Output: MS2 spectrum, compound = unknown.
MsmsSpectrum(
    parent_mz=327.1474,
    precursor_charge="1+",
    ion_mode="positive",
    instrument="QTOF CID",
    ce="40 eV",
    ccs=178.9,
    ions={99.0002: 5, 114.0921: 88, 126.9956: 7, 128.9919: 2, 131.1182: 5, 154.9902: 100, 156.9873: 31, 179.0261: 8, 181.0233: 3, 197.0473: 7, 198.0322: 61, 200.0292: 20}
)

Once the [M+H]+ adduct is accounted for, M = 327.1474 - 1.0073 = 326.1401 Da.
Elemental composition C16H23ClN2O3 (+1.2 ppm, RDBE 6), picked from 44 formulas within 10 ppm.
Peak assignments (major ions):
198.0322 C9H9ClNO2+, loss of C7H15NO
197.0473 C9H10ClN2O+, loss of C7H14O2
179.0261 C10H8ClO+, loss of C6H16N2O2
154.9902 C7H4ClO2+, loss of C9H20N2O
114.0921 C6H12NO+, loss of C10H12ClNO2
Identity: N-(2-{[5-chloro-2-(propan-2-yloxy)phenyl]formamido}ethyl)-2-methylpropanamide, C16H23ClN2O3, structure CC(C)Oc1ccc(Cl)cc1C(=O)NCCNC(=O)C(C)C.
